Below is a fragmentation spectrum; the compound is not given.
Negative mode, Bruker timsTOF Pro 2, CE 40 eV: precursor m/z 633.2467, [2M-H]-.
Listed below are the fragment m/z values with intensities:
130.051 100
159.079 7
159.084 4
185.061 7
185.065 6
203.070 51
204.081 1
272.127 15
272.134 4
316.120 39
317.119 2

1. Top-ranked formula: C17H19NO5
2. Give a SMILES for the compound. Cc1ccc2c(CC(=O)N3CCOCC3C(=O)O)coc2c1C
3. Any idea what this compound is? 4-[2-(6,7-dimethyl-1-benzofuran-3-yl)acetyl]morpholine-3-carboxylic acid
